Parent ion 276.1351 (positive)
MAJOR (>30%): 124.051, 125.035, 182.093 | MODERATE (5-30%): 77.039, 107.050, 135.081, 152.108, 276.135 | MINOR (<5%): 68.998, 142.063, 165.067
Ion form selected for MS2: [M+H]+. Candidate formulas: C14H17N3O3 (+3.0 ppm), C13H22ClNO3 (-3.6 ppm), C12H19F2N3S (+3.8 ppm), C9H18ClN7O (+6.1 ppm), C14H20ClF2N (+9.4 ppm); 17 CHNOPSFCl formulas within 10 ppm. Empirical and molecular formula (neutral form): C14H17N3O3. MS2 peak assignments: 182.093 C8H12N3O2+; 152.108 C9H14NO+; 135.081 C9H11O+; 125.035 C5H5N2O2+; 124.051 C5H6N3O+; 107.050 C7H7O+; 77.039 C6H5+. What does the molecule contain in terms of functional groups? amide; benzene ring; pyrazole. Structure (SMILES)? Cc1n[nH]c(C(=O)NC(C)COc2ccccc2)c1O. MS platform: Bruker timsTOF Pro 2. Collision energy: stepped 20/40/60 eV. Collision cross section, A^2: 166.0.
